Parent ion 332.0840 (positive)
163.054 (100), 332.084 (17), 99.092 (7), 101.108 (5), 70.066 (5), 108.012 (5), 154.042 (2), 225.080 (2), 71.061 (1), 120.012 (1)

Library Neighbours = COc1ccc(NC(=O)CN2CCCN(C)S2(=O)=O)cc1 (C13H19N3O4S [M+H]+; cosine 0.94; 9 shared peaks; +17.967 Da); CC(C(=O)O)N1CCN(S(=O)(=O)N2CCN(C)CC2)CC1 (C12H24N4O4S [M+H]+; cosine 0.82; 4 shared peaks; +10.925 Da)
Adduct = [M+H]+
Neutral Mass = 331.0757
Formula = C13H18ClN3O3S
Rdbe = 6
Smiles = Cc1ccc(NC(=O)CN2CCCN(C)S2(=O)=O)cc1Cl
Instrument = Bruker timsTOF Pro 2
Collision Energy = 20/40/60 eV combined
Ccs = 175.9
